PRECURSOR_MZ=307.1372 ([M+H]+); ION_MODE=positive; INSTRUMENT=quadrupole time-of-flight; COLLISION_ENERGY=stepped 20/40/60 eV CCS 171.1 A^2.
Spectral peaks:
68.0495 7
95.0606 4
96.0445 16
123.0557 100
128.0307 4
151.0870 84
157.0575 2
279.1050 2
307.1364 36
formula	C15H16F2N4O
smiles	CCOc1ncnc2c1CN(Cc1cc(F)ncc1F)CC2
